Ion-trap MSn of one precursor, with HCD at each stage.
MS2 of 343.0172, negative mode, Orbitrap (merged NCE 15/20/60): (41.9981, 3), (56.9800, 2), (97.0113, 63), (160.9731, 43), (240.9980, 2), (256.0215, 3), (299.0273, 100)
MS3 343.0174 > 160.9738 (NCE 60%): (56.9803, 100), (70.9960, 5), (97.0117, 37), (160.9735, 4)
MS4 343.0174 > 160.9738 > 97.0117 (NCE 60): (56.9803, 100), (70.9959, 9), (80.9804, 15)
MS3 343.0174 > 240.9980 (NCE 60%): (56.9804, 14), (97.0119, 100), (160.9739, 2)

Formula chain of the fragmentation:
C11H11N4O5S2- -(C6H6N4O3)-> C5H5O2S2- -(O2S)-> C5H5S-
C11H11N4O5S2- -(C3H4NO3)-> C8H7N3O2S2-
{"adduct": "[M-H]-", "formula": "C11H12N4O5S2", "smiles": "Cc1cc(S(=O)(=O)Nc2cnn(CC(N)=O)c2)sc1C(=O)O"}
